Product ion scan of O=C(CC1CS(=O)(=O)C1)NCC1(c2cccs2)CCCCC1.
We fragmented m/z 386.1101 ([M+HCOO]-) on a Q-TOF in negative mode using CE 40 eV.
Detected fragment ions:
340.1139 4
292.0828 27
276.1408 4 C16H22NOS-
139.0089 13
127.0128 12
127.0088 20
63.9627 100 O2S-
Ion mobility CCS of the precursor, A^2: 188.8
